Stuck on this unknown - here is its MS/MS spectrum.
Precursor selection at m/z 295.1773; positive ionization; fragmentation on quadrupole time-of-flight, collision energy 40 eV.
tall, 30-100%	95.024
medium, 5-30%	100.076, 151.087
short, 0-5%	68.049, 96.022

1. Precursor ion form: [M+H]+
2. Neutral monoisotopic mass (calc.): 294.1692
3. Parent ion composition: C14H23N4O3+
4. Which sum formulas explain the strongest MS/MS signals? 151.087 C8H11N2O+, 100.076 C5H10NO+, 95.024 C4H3N2O+
5. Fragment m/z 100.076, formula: C5H10NO+
6. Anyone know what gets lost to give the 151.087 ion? C6H12N2O2
7. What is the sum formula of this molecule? C14H22N4O3
8. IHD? 6
9. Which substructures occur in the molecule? amide; methoxy; pyrrolidine; pyrazole
10. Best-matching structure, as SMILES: C(=O)(c1cnn(C(C)(C)C)c1)N1CC(OC)CC1C(N)=O
11. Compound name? (2S,4S)-1-(1-tert-butyl-1H-pyrazole-4-carbonyl)-4-methoxypyrrolidine-2-carboxamide
